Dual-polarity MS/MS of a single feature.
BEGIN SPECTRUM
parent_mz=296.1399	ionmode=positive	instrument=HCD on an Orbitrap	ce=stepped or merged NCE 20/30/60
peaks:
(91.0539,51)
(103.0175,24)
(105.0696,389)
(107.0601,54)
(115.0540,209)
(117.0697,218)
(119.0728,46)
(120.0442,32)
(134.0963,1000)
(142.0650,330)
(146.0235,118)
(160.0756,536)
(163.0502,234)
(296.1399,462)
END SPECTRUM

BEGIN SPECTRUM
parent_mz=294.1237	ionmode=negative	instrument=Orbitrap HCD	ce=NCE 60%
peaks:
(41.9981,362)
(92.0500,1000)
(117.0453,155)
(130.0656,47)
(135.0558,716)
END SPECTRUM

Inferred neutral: 295.1326 from 296.1399 as [M+H]+, 295.1310 from 294.1237 as [M-H]-
Give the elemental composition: C17H17N3O2. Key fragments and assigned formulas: from the [M-H]- precursor, 135.0558 C7H7N2O-, 130.0656 C9H8N-, 117.0453 C7H5N2-, 92.0500 C6H6N-, 41.9981 CNO-. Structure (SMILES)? NC(=O)c1ccc(NC(=O)N2CCc3ccccc3C2)cc1.
